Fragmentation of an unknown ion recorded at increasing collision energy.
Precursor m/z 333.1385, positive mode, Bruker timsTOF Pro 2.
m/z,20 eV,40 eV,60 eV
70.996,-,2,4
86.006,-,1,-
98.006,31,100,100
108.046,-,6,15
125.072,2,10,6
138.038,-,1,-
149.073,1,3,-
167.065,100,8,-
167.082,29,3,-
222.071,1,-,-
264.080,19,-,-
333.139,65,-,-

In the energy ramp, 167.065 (C8H11N2S+) starts as the base peak and 98.006 (C4H4NS+) ends as it.
What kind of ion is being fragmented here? [M+H]+. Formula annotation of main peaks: 167.082 C8H11N2O2+, 167.065 C8H11N2S+, 108.046 C6H6NO+, 98.006 C4H4NS+. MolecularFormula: C16H20N4O2S. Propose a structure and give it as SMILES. CC(=O)NCc1cc(OC2CCN(Cc3cncs3)C2)ccn1.
